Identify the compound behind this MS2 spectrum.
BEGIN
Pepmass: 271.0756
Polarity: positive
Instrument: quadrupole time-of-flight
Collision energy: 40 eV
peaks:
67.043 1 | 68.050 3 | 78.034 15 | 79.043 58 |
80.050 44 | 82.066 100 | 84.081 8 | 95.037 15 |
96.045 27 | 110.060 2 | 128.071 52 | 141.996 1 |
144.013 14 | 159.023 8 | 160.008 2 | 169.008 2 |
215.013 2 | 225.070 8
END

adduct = [M+H]+
formula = C11H14N2O4S
smiles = CC1CCC(C(=O)O)N1S(=O)(=O)c1cccnc1
name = rac-(2R,5R)-5-methyl-1-(pyridine-3-sulfonyl)pyrrolidine-2-carboxylic acid
